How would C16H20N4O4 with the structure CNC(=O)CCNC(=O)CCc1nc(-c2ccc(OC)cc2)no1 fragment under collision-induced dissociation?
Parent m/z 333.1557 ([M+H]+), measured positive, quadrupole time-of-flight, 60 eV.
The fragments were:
{86.060, 100} C4H8NO+, {84.045, 46} C4H6NO+, {149.071, 29} C8H9N2O+, {100.040, 26} C4H6NO2+, {77.039, 23} C6H5+, {160.040, 17} C9H6NO2+, {126.055, 16} C6H8NO2+, {160.077, 15}
Collision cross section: 181.9
